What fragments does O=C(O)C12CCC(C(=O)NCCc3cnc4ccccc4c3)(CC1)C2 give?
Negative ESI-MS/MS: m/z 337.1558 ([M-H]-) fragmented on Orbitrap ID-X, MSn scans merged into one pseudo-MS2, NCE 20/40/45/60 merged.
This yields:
> 30 %: 142.066	337.156
5–30 %: 41.998	122.061	138.092	194.082
≤ 5 %: 121.066
